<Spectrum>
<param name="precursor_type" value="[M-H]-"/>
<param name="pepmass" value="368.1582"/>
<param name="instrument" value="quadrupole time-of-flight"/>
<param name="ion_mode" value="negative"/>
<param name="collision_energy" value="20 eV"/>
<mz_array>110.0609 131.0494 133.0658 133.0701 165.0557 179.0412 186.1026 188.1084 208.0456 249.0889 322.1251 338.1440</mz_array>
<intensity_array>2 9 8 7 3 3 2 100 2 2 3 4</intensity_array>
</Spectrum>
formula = C21H21F2N3O
groups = alcohol; aniline nitrogen; benzene ring; piperidine; pyrimidine
smiles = OCC1CN(c2nc(C(F)F)nc3ccccc23)CCC1c1ccccc1
